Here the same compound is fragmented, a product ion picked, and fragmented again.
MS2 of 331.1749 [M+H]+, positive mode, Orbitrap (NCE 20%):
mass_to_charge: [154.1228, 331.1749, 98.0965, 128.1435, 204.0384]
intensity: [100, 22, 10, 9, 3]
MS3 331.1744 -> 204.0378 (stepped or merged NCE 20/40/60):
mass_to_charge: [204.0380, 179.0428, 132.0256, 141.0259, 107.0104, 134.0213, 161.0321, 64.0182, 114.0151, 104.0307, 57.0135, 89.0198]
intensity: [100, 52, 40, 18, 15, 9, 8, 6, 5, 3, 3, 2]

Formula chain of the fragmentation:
C15H22F3N4O+ -(C8H17N)-> C7H5F3N3O+
- Give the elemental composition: C15H21F3N4O
- Molecular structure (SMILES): CC1CCN(C(=O)NCc2nccc(C(F)(F)F)n2)CC1(C)C
